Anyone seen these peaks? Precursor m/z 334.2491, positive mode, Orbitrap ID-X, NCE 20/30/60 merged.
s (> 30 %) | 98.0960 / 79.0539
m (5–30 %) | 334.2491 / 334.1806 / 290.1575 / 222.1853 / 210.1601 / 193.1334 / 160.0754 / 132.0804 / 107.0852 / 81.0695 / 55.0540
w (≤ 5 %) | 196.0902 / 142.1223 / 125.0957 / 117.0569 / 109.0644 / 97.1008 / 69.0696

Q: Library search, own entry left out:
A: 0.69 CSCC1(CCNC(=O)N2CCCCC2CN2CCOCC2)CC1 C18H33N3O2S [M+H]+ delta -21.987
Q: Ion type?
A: [M+H]+
Q: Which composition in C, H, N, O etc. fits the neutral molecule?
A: C19H31N3O2
Q: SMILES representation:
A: CC(C)c1noc(C2(NC(=O)CCC3CCCC3)CCCCC2)n1
